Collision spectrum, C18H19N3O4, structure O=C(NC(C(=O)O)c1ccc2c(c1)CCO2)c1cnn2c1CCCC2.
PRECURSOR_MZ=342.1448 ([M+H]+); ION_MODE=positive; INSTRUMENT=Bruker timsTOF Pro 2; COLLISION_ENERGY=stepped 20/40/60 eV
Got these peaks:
Major (above 30% of base peak) at m/z 149.072 [C8H9N2O+] 177.056 [C10H9O3+].
Moderate (5-30%) at m/z 149.060 [C9H9O2+].
Minor (below 5%) at m/z 91.055 [C7H7+] 93.071 [C7H9+] 94.066 121.040 [C6H5N2O+] 121.066 [C8H9O+].
